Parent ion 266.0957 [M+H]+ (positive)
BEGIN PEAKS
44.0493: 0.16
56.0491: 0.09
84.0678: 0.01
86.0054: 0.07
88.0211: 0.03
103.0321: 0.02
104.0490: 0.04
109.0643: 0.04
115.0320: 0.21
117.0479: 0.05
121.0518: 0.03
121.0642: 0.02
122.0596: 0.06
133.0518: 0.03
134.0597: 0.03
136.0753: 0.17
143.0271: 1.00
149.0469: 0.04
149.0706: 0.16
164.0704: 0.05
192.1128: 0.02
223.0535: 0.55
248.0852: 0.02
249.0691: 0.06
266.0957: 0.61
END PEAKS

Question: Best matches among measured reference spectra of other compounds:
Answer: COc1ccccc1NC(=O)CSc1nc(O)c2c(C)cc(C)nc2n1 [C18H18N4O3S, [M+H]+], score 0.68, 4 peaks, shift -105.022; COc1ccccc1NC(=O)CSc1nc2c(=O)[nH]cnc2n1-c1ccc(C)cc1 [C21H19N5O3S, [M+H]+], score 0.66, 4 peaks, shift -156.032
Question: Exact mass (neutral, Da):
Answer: 265.0885
Question: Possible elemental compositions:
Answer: C12H15N3O2S (-0.3 ppm), C6H14F3N3O5 (-0.5 ppm), C11H17ClFNO3 (+1.2 ppm), C20H11N (-2.7 ppm); 11 CHNOPSFCl formulas within 5 ppm
Question: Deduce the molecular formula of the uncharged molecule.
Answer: C12H15N3O2S
Question: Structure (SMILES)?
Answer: COc1ccc(NC(=O)CSC2=NCCN2)cc1
Question: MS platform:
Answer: Orbitrap ID-X
Question: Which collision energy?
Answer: NCE 20/30/60 merged
